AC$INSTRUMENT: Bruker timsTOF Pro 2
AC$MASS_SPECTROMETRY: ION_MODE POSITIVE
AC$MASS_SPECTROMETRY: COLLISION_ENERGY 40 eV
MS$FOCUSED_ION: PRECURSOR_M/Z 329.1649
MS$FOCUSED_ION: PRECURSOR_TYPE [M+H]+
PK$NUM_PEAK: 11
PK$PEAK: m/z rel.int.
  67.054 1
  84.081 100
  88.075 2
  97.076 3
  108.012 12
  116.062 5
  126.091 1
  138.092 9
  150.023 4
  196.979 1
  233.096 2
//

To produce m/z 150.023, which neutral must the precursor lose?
C10H17N3
Diagnostic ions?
84.081 = tetrahydropyridinium (piperidine type)
Proposed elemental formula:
C14H24N4O3S
From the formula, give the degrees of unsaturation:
5
Write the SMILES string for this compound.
Cc1cc(C)n(C2CCCN(C(=O)CCNS(C)(=O)=O)C2)n1
What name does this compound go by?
N-{3-[3-(3,5-dimethyl-1H-pyrazol-1-yl)piperidin-1-yl]-3-oxopropyl}methanesulfonamide
